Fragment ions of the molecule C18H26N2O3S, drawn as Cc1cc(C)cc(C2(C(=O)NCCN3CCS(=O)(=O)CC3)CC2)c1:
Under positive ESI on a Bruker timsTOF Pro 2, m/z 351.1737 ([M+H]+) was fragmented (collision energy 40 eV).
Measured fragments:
(105.070, 8) = C8H9+,(117.070, 4) = C9H9+,(130.078, 12) = C10H10+,(143.086, 3) = C11H11+,(145.102, 100) = C11H13+,(172.113, 13) = C12H14N+,(201.115, 3) = C13H15NO+,(216.139, 70) = C14H18NO+
